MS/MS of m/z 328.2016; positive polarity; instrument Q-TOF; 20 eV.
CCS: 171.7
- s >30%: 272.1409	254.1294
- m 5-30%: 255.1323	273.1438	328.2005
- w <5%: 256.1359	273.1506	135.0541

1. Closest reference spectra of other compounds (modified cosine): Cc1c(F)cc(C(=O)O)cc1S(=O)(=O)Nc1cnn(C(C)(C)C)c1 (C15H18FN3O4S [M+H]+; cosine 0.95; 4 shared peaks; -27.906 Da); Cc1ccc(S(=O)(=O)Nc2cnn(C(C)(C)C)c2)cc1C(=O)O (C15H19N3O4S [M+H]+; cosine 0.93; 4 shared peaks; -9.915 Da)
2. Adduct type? [M+H]+
3. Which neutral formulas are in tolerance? C16H29ClF3N (+0.8 ppm), C19H25N3O2 (-1.1 ppm), C14H26ClN7 (+1.5 ppm), C14H31ClFN3S (+9.8 ppm); 26 CHNOPSFCl formulas within 10 ppm
4. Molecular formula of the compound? C19H25N3O2
5. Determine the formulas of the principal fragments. 272.1409 C15H18N3O2+; 254.1294 C15H16N3O+
6. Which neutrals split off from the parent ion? C4H8 (butene) to 272.1409
7. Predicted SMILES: CC(C)(C)OCc1cccc(CNC(=O)NCc2ccncc2)c1
